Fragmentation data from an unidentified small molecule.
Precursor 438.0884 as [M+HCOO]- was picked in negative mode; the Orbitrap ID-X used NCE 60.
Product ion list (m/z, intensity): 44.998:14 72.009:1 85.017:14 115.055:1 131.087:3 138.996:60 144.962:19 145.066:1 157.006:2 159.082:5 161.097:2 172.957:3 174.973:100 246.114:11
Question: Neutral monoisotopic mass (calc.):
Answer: 393.0898
Question: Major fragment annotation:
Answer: 246.114 C14H16NO3-; 174.973 C7H5Cl2O-; 159.082 C11H11O-; 144.962 C6H3Cl2-; 138.996 C7H4ClO-; 85.017 C3H3NO2-
Question: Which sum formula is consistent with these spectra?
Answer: C20H21Cl2NO3
Question: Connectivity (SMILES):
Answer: O=C(NCC1(c2ccccc2)CCOCC1)C(O)c1cc(Cl)cc(Cl)c1
